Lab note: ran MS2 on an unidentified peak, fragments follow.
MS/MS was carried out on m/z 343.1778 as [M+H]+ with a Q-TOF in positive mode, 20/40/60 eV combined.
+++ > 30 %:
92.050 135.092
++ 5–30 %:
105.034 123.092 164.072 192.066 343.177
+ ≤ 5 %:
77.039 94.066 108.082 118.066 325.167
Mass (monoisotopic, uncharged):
342.1692
Formula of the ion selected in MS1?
C18H23N4O3+
Top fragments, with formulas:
192.066 C10H10NO3+; 135.092 C8H11N2+; 123.092 C7H11N2+; 105.034 C7H5O+; 92.050 C6H6N+
Give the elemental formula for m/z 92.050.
C6H6N+
Proposed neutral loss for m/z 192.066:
C8H13N3
Structurally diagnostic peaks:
105.034 = benzoyl, 77.039 = phenyl
What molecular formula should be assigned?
C18H22N4O3
Double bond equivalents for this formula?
10
Notes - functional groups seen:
amide, alcohol, aniline nitrogen, benzene ring, pyridine
SMILES:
CN(C)c1ncccc1CNC(=O)C(CO)NC(=O)c1ccccc1
